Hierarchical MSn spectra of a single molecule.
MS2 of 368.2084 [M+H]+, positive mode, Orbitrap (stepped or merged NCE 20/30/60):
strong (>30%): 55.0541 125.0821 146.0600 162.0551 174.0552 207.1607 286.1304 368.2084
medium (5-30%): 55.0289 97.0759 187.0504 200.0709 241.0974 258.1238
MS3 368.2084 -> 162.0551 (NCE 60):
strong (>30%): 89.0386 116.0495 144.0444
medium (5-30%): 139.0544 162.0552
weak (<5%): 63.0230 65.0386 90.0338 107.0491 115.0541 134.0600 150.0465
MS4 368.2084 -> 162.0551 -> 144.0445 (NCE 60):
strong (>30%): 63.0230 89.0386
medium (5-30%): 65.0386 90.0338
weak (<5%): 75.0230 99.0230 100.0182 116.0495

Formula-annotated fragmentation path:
C20H26N5O2+ -(C11H18N4)-> C9H8NO2+ -(H2O)-> C9H6NO+
{"formula": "C20H25N5O2", "smiles": "O=c1ccc2cc(OCCCCc3nnnn3C3CCCCC3)ccc2[nH]1", "name": "3,4-Dehydro Cilostazol"}
